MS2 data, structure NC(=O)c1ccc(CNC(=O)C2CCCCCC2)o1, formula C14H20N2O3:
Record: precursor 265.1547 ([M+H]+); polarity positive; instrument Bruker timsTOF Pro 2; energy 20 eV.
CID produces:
95.0861 (5, C7H11+), 96.0441 (2, C5H6NO+), 97.1011 (46, C7H13+), 109.0284 (8, C6H5O2+), 112.0395 (10, C5H6NO2+), 123.0803 (4, C8H11O+), 124.0394 (43, C6H6NO2+), 125.0236 (43), 125.0962 (22, C8H13O+), 126.1279 (16, C8H16N+), 154.1232 (3, C9H16NO+), 248.1288 (100, C14H18NO3+), 265.1546 (2, C14H21N2O3+)
